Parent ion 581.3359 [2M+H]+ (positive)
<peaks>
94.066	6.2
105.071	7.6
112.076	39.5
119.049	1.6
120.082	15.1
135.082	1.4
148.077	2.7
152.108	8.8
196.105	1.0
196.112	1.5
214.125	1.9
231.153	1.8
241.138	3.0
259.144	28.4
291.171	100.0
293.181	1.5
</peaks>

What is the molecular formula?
C16H22N2O3
Peak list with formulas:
291.171 C16H23N2O3+, 120.082 C8H10N+, 112.076 C6H10NO+
Present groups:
amide; methoxy; secondary amine; benzene ring; pyrrolidine
Suggested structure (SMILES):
COCc1ccccc1CNC(=O)C1CC2OCCC2N1
MS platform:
Bruker timsTOF Pro 2
Energy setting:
stepped 20/40/60 eV
Collision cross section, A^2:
232.7
